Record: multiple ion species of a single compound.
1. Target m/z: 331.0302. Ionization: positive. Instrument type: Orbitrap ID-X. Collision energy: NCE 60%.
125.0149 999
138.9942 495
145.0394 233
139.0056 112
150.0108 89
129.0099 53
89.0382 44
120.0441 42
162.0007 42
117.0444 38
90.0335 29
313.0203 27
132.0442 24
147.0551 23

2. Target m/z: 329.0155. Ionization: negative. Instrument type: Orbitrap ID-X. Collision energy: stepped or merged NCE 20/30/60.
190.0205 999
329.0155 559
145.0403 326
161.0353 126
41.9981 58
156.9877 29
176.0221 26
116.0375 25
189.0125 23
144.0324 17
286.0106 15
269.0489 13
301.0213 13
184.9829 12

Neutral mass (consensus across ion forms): 330.0229 from 331.0302 as [M+H]+, 330.0228 from 329.0155 as [M-H]-
Which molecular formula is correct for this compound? C16H11ClN2O2S
Key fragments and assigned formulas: from the [M+H]+ precursor, 162.0007 C8H4NOS+, 145.0394 C8H5N2O+, 138.9942 C7H4ClO+, 125.0149 C7H6Cl+, 89.0382 C7H5+
Canonical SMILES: O=C(CSc1nc(=O)c2ccccc2[nH]1)c1ccc(Cl)cc1
